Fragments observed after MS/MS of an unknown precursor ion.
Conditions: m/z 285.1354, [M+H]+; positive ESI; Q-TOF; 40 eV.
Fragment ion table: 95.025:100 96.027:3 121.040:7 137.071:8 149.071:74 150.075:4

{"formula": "C15H16N4O2", "smiles": "O=C(c1cnn(C2CCC2)c1)N1CCOc2ncccc21", "name": "1-cyclobutyl-4-{1H,2H,3H-pyrido[2,3-b][1,4]oxazine-1-carbonyl}-1H-pyrazole"}
